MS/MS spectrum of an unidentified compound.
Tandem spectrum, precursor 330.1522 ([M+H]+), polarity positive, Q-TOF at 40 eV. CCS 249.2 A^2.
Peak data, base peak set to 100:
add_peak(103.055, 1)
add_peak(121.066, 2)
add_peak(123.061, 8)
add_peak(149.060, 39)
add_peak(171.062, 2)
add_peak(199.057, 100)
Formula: C16H21F2NO4
Smiles: Cc1cc(C(=O)NCC2CCC(CO)O2)cc(C)c1OC(F)F
Name: 4-(difluoromethoxy)-N-{[(2R,5S)-5-(hydroxymethyl)oxolan-2-yl]methyl}-3,5-dimethylbenzamide
